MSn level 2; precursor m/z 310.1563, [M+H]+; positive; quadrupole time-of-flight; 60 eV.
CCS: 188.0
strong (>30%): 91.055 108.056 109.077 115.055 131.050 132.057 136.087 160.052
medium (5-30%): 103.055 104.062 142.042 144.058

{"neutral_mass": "309.1477", "formula": "C18H19N3O2", "rdbe": "11", "smiles": "COc1cccc(C2CC2C(=O)Nc2cnc(C3CC3)nc2)c1"}
